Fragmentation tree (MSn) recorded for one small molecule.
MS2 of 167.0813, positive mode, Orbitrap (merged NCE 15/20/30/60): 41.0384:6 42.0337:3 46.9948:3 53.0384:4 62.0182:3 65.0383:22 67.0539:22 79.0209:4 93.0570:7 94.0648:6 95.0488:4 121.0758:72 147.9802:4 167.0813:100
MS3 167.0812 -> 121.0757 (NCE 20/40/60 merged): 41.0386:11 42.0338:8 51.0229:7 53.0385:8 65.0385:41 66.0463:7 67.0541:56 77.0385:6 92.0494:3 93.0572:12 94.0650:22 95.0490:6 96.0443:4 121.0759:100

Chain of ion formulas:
C8H11N2O2+ -(CH2O2)-> C7H9N2+
1. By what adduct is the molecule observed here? [M+H]+
2. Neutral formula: C8H10N2O2
3. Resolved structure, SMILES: O=C(O)Cn1cc(C2CC2)cn1
